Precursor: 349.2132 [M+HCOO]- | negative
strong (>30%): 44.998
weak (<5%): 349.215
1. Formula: C18H28N2O2
2. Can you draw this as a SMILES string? Cc1ccccc1C(C)(C)CNC(=O)NC1CCCOCC1
3. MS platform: Orbitrap ID-X
4. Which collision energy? NCE 15/20/60 merged
